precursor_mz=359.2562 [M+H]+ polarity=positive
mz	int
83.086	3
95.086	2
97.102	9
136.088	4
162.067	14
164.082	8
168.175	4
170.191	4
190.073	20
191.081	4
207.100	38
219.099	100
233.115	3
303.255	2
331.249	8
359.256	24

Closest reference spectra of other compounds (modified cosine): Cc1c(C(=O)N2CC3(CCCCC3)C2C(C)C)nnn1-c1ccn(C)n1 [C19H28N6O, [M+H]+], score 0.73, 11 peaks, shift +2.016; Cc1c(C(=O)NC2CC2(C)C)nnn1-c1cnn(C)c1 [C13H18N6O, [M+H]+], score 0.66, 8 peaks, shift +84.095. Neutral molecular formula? C19H30N6O. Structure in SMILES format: Cc1c(C(=O)N2CCC(CC(C)(C)C)C2(C)C)nnn1-c1cnn(C)c1. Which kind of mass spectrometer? Bruker timsTOF Pro 2. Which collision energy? 20 eV. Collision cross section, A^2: 197.2.
